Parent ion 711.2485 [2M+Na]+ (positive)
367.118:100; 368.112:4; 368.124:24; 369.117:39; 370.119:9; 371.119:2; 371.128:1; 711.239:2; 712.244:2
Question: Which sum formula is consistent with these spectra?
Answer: C19H21ClN2O2
Question: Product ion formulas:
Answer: 367.118 C19H21ClN2NaO2+
Question: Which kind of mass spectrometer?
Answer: Bruker timsTOF Pro 2
Question: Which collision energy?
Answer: 20 eV
Question: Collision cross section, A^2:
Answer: 248.6
